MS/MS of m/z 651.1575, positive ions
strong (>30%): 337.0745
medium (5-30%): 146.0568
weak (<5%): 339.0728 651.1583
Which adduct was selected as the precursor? [2M+Na]+
Neutral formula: C15H14N4O2S
Instrument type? Bruker timsTOF Pro 2
Energy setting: stepped 20/40/60 eV
Collision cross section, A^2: 245.6
